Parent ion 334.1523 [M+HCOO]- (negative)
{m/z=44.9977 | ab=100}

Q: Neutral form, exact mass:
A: 289.1539
Q: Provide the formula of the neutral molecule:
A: C14H19N5O2
Q: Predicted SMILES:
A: CC1COCCN1Cc1cn(-c2ccnc(CO)c2)nn1
Q: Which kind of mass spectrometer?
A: Orbitrap ID-X
Q: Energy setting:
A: NCE 60
